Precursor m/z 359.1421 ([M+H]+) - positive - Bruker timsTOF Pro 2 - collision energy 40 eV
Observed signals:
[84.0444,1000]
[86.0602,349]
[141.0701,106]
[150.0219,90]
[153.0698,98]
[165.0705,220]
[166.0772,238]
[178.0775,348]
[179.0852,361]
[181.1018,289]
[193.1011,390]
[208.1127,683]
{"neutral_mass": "358.1351", "precursor_ion": "C19H23N2O3S+", "formula": "C19H22N2O3S", "smiles": "O=S(=O)(N1CC=C(c2cccc3ccccc23)CC1)N1CCOCC1"}
